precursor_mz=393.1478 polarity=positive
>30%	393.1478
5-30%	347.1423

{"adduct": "[M+H]+", "formula": "C19H24N2O5S", "class": "Amino acids, peptides, and analogues", "smiles": "COc1ccc(-c2nc(C)c(C(=O)NC(CC(C)C)C(=O)O)s2)cc1OC", "name": "EiM08-12818", "instrument": "Orbitrap ID-X", "collision_energy": "NCE 20"}
